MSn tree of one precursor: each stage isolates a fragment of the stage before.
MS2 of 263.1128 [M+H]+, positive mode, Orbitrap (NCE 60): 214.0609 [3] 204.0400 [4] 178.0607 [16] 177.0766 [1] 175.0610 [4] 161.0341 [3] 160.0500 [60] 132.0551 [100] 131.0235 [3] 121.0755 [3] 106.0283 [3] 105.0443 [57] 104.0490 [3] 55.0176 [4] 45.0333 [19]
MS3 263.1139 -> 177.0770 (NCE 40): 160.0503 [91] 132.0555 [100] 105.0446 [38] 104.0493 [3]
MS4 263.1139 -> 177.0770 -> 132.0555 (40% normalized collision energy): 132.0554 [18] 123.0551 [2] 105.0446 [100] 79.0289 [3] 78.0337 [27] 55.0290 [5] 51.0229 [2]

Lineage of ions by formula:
C12H15N4O3+ -(C4H6O2)-> C8H9N4O+ -(CH3NO)-> C7H6N3+
1. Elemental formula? C12H14N4O3
2. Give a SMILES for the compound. c1(C(N)=O)n[nH]c2ccc(NC(=O)CCOC)cc12
